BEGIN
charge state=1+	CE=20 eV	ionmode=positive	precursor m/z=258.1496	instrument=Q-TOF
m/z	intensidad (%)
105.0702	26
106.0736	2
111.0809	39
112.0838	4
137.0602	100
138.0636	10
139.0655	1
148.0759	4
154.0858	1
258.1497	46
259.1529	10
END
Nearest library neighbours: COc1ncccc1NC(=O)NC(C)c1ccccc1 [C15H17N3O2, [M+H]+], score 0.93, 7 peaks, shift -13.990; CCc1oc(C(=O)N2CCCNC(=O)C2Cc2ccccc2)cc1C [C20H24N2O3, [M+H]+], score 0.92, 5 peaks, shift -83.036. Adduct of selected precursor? [M+H]+. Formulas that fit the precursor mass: C16H19NO2 (+2.9 ppm), C6H20FN7OS (-4.2 ppm), C6H17F2N7O2 (+4.5 ppm), C10H21F2NO4 (-6.0 ppm), C11H20ClN5 (+6.2 ppm); 12 CHNOPSFCl formulas within 10 ppm. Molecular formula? C16H19NO2. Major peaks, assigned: 148.0759 C9H10NO+; 137.0602 C8H9O2+; 111.0809 C7H11O+; 105.0702 C8H9+. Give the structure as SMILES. Cc1oc(C)c(C(=O)NCCc2ccccc2)c1C.
